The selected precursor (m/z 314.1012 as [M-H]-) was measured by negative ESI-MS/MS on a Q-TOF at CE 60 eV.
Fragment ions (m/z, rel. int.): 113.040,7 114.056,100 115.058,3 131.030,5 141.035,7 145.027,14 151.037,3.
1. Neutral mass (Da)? 315.1082
2. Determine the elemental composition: C15H16F3NO3
3. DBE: 7
4. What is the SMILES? O=C(O)C1CCCN1C(=O)CCc1ccc(C(F)(F)F)cc1
